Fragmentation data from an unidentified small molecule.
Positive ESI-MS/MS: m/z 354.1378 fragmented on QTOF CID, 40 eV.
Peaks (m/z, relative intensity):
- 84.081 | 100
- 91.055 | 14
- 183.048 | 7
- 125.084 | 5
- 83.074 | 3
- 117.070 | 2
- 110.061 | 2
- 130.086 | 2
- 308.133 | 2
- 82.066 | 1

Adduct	[M+H]+
Neutral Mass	353.1297
Precursor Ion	C17H24NO5S+
Formula	C17H23NO5S
Smiles	O=C(O)C1CCCCN1C(=O)CS(=O)(=O)CCCc1ccccc1
Name	1-[2-(3-phenylpropanesulfonyl)acetyl]piperidine-2-carboxylic acid
